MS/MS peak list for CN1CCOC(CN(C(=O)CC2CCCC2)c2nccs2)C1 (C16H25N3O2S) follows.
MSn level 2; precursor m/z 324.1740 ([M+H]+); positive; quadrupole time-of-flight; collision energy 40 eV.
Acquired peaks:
  72.081 = 5
  83.086 = 17
  86.006 = 6
  88.076 = 6
  100.077 = 6
  112.077 = 7
  113.018 = 5
  114.092 = 38
  139.033 = 28
  157.044 = 17
  214.102 = 100
  216.098 = 7
